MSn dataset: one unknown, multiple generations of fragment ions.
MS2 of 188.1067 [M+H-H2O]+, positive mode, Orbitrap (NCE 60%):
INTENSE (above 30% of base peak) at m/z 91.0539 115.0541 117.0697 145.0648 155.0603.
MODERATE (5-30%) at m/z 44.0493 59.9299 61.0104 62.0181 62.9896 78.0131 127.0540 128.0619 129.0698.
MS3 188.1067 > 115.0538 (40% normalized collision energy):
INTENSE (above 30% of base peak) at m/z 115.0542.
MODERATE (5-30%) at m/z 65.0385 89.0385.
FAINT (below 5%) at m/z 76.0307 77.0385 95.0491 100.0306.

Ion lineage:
C12H14NO+ -(C3H7NO)-> C9H7+
Question: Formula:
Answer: C12H15NO2
Question: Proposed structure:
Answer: CN1CC(C(=O)O)C(c2ccccc2)C1
